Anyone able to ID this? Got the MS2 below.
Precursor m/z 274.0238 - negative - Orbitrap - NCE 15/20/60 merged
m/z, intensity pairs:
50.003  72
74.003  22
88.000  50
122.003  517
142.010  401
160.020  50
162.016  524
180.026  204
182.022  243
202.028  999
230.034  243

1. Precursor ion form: [M-H]-
2. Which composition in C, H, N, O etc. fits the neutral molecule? C10H5F4N3O2
3. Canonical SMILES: O=C(O)c1nnn(-c2ccc(F)cc2)c1C(F)(F)F
